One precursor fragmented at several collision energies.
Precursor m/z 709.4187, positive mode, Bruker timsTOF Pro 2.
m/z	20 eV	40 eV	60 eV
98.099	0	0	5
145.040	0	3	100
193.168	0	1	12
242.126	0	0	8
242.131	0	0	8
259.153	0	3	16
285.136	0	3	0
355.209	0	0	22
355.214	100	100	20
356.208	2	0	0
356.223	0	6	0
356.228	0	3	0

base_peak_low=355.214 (C20H27N4O2+); base_peak_high=145.040 (C8H5N2O+)
{"adduct": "[2M+H]+", "formula": "C20H26N4O2", "smiles": "CC1(CC(=O)NC2CCCCC2NC(=O)c2cnc3cc[nH]c3c2)CC1", "name": "rac-N-[(1R,2R)-2-[2-(1-methylcyclopropyl)acetamido]cyclohexyl]-1H-pyrrolo[3,2-b]pyridine-6-carboxamide"}
